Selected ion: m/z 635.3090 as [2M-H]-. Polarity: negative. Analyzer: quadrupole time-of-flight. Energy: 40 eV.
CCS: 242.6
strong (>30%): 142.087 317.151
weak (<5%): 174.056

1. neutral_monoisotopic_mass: 318.1580
2. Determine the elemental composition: C17H22N2O4
3. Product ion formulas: 317.151 C17H21N2O4-, 174.056 C10H8NO2-, 142.087 C7H12NO2-
4. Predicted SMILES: N1(C(=O)Cc2ccc(NC(C)=O)cc2)CC(C(=O)O)CCC1C
